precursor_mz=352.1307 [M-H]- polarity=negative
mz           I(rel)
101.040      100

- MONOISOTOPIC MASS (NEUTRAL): 353.1376
- Formulas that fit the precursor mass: C10H21FN7O4P (+0.9 ppm), C19H19N3O4 (+1.2 ppm), C11H21ClF5N5 (-7.3 ppm), C9H22F3N5O4S (+10.0 ppm); 68 CHNOPSFCl formulas within 10 ppm
- MolecularFormula: C19H19N3O4
- Annotate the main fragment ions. 101.040 C8H5-
- Can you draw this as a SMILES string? Cc1nn(C)cc1C1OCCC1NC(=O)c1cc2ccccc2c(=O)o1
- Which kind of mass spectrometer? Bruker timsTOF Pro 2
- Which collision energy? 60 eV
- CCS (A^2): 192.5
